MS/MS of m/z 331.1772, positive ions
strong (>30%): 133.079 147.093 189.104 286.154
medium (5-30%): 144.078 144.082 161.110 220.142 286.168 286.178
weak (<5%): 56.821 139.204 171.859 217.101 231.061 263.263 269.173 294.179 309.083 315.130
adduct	[M+H]+
formula	C17H22N4O3
fragments	286.154 C16H20N3O2+, 189.104 C11H13N2O+, 147.093 C9H11N2+, 144.082 C10H10N+, 133.079 C8H9N2+
smiles	NC(=O)C1CCCN1Cc1cccc(NC(=O)C2CCC(=O)N2)c1
instrument	Bruker timsTOF Pro 2
collision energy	20/40/60 eV combined
ccs	241.5
